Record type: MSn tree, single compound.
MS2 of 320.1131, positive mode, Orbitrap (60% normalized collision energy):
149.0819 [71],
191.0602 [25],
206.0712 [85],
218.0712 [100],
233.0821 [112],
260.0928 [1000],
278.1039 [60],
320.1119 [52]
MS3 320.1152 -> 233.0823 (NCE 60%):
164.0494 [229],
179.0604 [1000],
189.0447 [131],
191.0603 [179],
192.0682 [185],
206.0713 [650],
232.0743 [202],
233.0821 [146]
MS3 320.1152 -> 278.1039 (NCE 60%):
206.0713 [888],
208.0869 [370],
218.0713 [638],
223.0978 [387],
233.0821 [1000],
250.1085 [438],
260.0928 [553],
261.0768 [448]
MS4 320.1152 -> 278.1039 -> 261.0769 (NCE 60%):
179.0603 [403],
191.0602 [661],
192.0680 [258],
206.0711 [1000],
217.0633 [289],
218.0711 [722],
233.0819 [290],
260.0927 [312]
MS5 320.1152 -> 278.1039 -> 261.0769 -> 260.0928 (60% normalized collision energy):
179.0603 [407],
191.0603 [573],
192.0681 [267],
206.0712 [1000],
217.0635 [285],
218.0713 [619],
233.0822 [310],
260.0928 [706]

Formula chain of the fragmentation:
C17H14N5O2+ -(C2H2O)-> C15H12N5O+ -(H3N)-> C15H9N4O+
Adduct: [M+H]+
Formula: C17H13N5O2
Smiles: COC(=O)c1cc2c([nH]c3ccccc32)c(-c2ccnc(N)n2)n1
